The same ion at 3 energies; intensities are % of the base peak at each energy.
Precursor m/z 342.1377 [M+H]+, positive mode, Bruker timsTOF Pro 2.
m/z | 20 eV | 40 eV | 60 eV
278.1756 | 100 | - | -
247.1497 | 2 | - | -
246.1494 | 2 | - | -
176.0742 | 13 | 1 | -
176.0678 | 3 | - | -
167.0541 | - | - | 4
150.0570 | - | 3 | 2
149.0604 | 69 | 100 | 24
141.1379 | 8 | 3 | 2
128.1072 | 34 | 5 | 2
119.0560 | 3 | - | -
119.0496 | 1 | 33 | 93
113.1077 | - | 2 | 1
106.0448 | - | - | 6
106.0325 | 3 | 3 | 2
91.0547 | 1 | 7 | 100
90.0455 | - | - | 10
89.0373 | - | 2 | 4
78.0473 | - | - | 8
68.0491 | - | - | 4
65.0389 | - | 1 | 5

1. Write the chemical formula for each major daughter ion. 176.0742 C7H14NO2S+; 149.0604 C9H9O2+; 128.1072 C7H14NO+; 119.0496 C8H7O+; 91.0547 C7H7+
2. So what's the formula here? C16H23NO5S
3. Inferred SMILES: CCN(CC1CCCO1)S(=O)(=O)Cc1cccc(C(=O)OC)c1
4. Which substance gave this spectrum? methyl 3-({ethyl[(oxolan-2-yl)methyl]sulfamoyl}methyl)benzoate
